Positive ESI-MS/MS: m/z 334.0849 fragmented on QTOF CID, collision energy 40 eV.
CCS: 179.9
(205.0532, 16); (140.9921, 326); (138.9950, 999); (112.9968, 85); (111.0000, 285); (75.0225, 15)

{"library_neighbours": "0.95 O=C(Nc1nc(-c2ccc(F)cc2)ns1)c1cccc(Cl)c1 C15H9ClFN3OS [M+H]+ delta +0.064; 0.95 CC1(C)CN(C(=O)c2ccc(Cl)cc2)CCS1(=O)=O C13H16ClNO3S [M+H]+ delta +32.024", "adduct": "[M+H]+", "neutral_mass": "333.0768", "formula": "C17H16ClNO4", "fragments": "138.9950 C7H4ClO+; 111.0000 C6H4Cl+", "name": "ethyl 2-[3-(3-chlorobenzamido)phenoxy]acetate", "smiles": "CCOC(=O)COc1cccc(NC(=O)c2cccc(Cl)c2)c1"}
